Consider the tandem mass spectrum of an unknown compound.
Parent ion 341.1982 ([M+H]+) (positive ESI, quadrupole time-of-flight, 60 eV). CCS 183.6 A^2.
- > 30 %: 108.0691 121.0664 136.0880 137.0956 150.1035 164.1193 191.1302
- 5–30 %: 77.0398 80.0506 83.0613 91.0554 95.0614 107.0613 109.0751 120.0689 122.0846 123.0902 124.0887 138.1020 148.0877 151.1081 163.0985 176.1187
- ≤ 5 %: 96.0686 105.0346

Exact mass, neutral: 340.1899. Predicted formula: C19H24N4O2. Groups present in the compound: amide, methoxy, aniline nitrogen, benzene ring, piperazine, pyrimidine. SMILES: COC(C(=O)N1CCN(c2cc(C)nc(C)n2)CC1)c1ccccc1.
